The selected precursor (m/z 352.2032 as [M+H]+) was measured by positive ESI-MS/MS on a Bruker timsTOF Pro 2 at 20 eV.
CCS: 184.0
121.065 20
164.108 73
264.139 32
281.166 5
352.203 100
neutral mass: 351.1947
formula: C21H25N3O2
fragments: 164.108 C10H14NO+, 121.065 C8H9O+
groups: amide; methoxy; tertiary amine; benzene ring; indole
smiles: COc1cccc(CN(C)CC(=O)NCCc2c[nH]c3ccccc23)c1
